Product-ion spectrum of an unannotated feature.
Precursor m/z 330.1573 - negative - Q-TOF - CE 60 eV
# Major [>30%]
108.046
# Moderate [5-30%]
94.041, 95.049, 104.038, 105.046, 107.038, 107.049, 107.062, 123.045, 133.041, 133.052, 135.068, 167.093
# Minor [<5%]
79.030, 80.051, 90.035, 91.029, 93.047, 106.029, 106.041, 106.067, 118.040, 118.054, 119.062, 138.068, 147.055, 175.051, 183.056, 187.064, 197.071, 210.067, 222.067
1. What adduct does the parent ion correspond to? [M-H]-
2. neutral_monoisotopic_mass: 331.1644
3. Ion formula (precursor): C16H20N5O3-
4. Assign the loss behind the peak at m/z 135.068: C10H13NO3
5. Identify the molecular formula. C16H21N5O3
6. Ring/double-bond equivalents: 9
7. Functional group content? amide; methoxy; pyridine; pyrrolidine
8. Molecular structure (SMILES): CCOc1nc(C)ccc1C(=O)N1CC(OC)C(c2c[nH]nn2)C1
